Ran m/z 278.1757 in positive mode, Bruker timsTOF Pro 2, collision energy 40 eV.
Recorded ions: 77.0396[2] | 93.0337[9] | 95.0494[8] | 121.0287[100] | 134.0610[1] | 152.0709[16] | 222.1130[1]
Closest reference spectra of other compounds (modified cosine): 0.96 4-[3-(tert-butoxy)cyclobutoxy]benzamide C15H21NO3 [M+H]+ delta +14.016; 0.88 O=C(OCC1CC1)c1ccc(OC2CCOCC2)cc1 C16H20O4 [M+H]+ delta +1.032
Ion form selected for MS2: [M+H]+
Formulas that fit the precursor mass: C16H23NO3 (+2.3 ppm), C14H25F2NS (+3.1 ppm), C10H24N5O2P (+6.0 ppm); 9 CHNOPSFCl formulas within 10 ppm
What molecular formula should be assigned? C16H23NO3
What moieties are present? amide, benzene ring
Compound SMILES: CNC(=O)c1ccc(OC2CC(OC(C)(C)C)C2)cc1
